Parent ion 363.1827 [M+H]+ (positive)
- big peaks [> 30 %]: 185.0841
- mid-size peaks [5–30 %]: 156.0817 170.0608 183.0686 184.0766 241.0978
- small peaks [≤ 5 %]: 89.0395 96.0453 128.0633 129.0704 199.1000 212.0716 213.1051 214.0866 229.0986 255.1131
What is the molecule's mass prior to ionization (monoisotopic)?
362.1743
Possible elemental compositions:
C12H29Cl2FN6O (-2.7 ppm), C21H22N4O2 (+3.2 ppm), C16H23ClN8 (+5.5 ppm), C12H25F3N4O5 (-6.3 ppm), C11H26N10S2 (-8.0 ppm); 64 CHNOPSFCl formulas within 10 ppm
What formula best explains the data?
C21H22N4O2
Peak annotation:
184.0766 C12H10NO+; 170.0608 C11H8NO+; 156.0817 C11H10N+
What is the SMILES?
Cc1ccc(C(=O)N2CCCC2c2cnn(C)c2)cc1Oc1ccncc1
MS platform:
Bruker timsTOF Pro 2
Which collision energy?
60 eV
CCS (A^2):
187.7
